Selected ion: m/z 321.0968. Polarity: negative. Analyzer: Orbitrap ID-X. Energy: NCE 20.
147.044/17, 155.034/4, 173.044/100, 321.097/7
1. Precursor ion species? [M-H]-
2. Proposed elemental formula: C16H18O7
3. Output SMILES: O=C(C=Cc1ccccc1)OC1C(O)CC(O)(C(=O)O)CC1O
4. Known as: 4-O-Cinnamoylquinic acid
5. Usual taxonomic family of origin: Santalaceae
